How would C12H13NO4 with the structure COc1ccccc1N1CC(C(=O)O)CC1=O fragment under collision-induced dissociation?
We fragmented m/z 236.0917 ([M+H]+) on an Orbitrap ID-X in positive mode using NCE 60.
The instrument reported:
# >30%
121.0519	120.0441
# 5-30%
136.0755	93.0570	91.0539	108.0441	130.0648
# <5%
106.0649	79.0539	95.0489	108.0804	147.0677	118.0648	107.0489	77.0383
